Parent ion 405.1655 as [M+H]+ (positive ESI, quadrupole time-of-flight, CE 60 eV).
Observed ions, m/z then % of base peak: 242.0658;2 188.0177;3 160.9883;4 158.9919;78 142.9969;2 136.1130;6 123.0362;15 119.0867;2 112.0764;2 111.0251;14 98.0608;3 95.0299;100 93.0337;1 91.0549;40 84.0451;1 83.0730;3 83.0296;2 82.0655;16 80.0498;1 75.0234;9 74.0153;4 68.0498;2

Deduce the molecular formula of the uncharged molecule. C21H25FN2O3S. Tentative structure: O=C(NCCCc1ccccc1)C1CCN(S(=O)(=O)c2ccccc2F)CC1. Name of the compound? 1-(2-fluorobenzenesulfonyl)-N-(3-phenylpropyl)piperidine-4-carboxamide.
